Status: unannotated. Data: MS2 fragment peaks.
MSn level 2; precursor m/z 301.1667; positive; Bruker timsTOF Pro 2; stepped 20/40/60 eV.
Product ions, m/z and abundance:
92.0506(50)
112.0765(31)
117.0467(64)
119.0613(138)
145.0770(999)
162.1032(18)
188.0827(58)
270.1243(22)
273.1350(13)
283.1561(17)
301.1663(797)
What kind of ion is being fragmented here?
[M+H]+
Molecular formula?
C16H20N4O2
Any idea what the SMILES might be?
CNC(=O)C1(C(=O)NCc2cn3c(C)cccc3n2)CCC1
